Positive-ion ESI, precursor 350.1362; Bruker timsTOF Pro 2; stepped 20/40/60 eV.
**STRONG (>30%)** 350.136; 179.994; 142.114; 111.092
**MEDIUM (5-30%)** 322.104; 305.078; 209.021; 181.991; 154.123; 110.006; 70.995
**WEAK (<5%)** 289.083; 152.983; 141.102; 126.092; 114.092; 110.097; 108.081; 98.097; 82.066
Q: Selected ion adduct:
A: [M+H]+
Q: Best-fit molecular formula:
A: C17H23N3OS2
Q: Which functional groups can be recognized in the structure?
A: alcohol; tertiary amine; piperidine; pyrrolidine; thiophene; thiazole
Q: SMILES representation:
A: OCCN1CCCC2C1CCN2Cc1csc(-c2cccs2)n1
